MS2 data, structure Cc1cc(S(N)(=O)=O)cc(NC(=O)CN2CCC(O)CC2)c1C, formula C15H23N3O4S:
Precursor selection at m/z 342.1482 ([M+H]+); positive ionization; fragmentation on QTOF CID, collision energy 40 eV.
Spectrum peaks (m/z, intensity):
strong (>30%): 114.092
medium (5-30%): 96.081 213.070
weak (<5%): 160.076 189.103
